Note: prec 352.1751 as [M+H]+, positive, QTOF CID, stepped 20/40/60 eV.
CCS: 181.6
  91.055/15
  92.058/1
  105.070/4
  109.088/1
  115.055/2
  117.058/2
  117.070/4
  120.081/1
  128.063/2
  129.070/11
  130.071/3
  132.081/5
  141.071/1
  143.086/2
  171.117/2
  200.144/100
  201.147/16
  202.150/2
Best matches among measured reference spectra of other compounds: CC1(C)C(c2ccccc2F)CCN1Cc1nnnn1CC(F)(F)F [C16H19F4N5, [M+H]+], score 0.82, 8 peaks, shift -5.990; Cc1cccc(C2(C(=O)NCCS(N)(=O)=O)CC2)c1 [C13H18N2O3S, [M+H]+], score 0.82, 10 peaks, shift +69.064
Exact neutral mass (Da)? 351.1671
Proposed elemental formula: C17H20F3N5
Identify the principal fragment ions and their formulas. 200.144 C14H18N+, 132.081 C9H10N+, 129.070 C10H9+, 117.070 C9H9+, 91.055 C7H7+
Structurally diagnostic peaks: 91.055 = benzyl/tropylium
Notes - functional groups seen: tertiary amine, benzene ring, pyrrolidine, trifluoromethyl
Q: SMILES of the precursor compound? FC(F)(F)Cn1nnnc1CN1CC(c2ccccc2)C2CCCC21
